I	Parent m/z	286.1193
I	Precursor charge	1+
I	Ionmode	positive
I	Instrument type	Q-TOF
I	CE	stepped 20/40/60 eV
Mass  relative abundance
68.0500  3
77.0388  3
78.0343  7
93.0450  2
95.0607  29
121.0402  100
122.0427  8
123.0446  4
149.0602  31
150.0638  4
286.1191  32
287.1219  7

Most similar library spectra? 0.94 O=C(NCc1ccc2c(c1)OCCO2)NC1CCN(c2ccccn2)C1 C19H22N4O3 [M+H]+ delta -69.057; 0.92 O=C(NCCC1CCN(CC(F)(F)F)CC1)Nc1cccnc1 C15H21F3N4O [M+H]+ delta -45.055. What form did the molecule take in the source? [M+H]+. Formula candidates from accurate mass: C15H15N3O3 (+2.4 ppm), C12H19ClF3NO (+4.5 ppm), C13H12FN7 (-6.3 ppm), C15H15F4N (-7.2 ppm); 28 CHNOPSFCl formulas within 10 ppm. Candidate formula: C15H15N3O3. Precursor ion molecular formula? C15H16N3O3+. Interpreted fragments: 149.0602 C9H9O2+; 123.0446 C7H7O2+; 121.0402 C6H5N2O+; 95.0607 C5H7N2+; 78.0343 C5H4N+; 77.0388 C6H5+. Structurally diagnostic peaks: 77.0388 = phenyl. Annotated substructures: urea; benzene ring; pyridine. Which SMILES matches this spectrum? c1(NC(=O)NCc2ccc3c(c2)OCCO3)cccnc1.
